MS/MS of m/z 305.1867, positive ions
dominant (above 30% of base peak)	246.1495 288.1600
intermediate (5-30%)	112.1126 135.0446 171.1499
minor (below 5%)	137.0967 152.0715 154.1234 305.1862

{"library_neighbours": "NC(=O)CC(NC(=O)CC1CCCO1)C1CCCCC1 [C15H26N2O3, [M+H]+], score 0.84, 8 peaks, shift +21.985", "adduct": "[M+H]+", "neutral_mass": "304.1787", "formula": "C17H24N2O3", "precursor_ion": "C17H25N2O3+", "smiles": "Cc1ccc(O)c(C(=O)NC(CC(N)=O)C2CCCCC2)c1", "instrument": "Bruker timsTOF Pro 2", "collision_energy": "20 eV", "ccs": "176.1"}
